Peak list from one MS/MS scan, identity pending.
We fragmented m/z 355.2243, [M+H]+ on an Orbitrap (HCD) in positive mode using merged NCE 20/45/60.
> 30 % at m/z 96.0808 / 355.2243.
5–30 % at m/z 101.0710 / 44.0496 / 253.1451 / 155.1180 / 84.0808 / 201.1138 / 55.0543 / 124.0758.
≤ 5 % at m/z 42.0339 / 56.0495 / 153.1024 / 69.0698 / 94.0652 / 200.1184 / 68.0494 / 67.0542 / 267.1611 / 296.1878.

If [M+H]+ is correct, the neutral compound is 355.2243 - 1.0073 = 354.2170 Da.
19 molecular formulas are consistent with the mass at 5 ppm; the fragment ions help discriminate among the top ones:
C19H26N6O +0.6 ppm, 100%
C11H30N8O3S +2.4 ppm, 88%
C16H27FN6O2 -2.6 ppm, 85%
C17H31N4O2P -4.1 ppm, 85%
Taking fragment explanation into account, C19H26N6O ranks highest (+0.6 ppm; RDBE 10).
Interpreting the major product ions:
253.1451 C15H17N4+, loss of C4H10N2O
201.1138 C11H13N4+, loss of C8H14N2O
155.1180 C8H15N2O+, loss of C11H12N4
124.0758 C7H10NO+, loss of C12H17N5
101.0710 C4H9N2O+, loss of C15H18N4
96.0808 C6H10N+, loss of C13H17N5O
84.0808 C5H10N+, loss of C14H17N5O; tetrahydropyridinium (piperidine type)
55.0543 C4H7+, loss of C15H20N6O
44.0496 C2H6N+, loss of C17H21N5O
Result: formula C19H26N6O, SMILES CCc1cc(NC2CCN(CC(=O)NC)CC2)nc(-c2ccncc2)n1
